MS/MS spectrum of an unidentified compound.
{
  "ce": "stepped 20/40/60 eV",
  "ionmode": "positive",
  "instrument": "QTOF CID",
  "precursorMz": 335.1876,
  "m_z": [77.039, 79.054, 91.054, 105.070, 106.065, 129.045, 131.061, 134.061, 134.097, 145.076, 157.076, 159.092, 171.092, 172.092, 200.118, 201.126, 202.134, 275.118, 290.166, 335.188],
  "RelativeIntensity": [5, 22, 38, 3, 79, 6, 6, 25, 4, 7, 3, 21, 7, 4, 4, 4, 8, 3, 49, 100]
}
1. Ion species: [M+H]+
2. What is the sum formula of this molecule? C20H22N4O
3. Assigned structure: N#Cc1ccc(N2CCCN(C(C(N)=O)c3ccccc3)CC2)cc1
